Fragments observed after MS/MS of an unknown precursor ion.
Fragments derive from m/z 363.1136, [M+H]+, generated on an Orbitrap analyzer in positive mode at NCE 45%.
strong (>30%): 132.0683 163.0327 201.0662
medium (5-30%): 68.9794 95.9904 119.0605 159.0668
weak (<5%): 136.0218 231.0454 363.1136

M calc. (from [M+H]+): 363.1136 - 1.0073 = 362.1063 Da
Within 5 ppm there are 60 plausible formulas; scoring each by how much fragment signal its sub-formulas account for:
C11H13F3N8O3 +0.1 ppm, 93%
C17H14N8S +0.3 ppm, 100%
C16H16ClFN6O +1.4 ppm, 93%
C14H15FN8OS -2.9 ppm, 100%
Result: C17H14N8S (+0.3 ppm, RDBE 15). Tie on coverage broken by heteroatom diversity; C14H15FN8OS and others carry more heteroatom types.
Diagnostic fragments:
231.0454 C9H7N6S+, loss of C8H8N2
163.0327 C8H7N2S+, loss of C9H8N6
132.0683 C8H8N2+, loss of C9H7N6S
119.0605 C7H7N2+, loss of C10H8N6S
Q: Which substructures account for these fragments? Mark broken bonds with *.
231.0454 *Sc1nnc2ccc(-c3cnn(C)c3)nn12
163.0327 *Sc1ccc2nn(C)cc2c1
132.0683 *c1ccc2nn(C)cc2c1
119.0605 *c1ccc2nn(*)cc2c1
Final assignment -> c-Met inhibitor 1, C17H14N8S, Cn1cc(-c2ccc3nnc(Sc4ccc5nn(C)cc5c4)n3n2)cn1
Some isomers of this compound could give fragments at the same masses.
